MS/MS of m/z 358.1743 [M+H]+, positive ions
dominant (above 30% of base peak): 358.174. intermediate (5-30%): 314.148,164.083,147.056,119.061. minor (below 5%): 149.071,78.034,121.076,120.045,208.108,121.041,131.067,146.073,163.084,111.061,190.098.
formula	C17H22F3N3O2
precursor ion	C17H23F3N3O2+
smiles	O=C(NC1CCCCC1C(F)(F)F)c1ccc(N2CCOCC2)nc1
instrument	Bruker timsTOF Pro 2
collision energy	stepped 20/40/60 eV
ccs	189.6
